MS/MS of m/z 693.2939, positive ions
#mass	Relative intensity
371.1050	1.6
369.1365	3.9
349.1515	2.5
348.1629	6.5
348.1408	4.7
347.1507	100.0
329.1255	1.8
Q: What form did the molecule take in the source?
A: [2M+H]+
Q: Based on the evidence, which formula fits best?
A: C20H18N4O2
Q: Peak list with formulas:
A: 347.1507 C20H19N4O2+
Q: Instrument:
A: Bruker timsTOF Pro 2
Q: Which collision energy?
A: 20 eV
Q: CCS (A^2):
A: 256.8
